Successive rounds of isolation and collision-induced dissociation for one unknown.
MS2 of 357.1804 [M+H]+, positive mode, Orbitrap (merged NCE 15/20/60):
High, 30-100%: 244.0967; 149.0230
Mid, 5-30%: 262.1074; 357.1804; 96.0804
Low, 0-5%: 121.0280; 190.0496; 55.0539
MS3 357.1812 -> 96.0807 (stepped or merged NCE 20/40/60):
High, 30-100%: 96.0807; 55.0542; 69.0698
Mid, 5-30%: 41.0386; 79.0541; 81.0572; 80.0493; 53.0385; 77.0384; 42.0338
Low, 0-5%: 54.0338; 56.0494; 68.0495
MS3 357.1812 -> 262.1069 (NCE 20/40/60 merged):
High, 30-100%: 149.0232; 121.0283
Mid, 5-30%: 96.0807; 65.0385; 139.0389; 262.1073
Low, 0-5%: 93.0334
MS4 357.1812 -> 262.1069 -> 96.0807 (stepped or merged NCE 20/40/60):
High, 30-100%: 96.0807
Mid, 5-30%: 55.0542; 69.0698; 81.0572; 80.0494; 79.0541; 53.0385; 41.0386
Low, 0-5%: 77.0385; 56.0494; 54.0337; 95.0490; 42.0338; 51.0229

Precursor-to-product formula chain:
C20H25N2O4+ -(C14H15NO4)-> C6H10N+
Question: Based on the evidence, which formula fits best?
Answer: C20H24N2O4
Question: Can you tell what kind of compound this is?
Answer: Benzene and substituted derivatives / Benzoic acids and derivatives
Question: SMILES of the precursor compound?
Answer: O=C1CCCCCN1C(=O)c1cccc(C(=O)N2CCCCCC2=O)c1
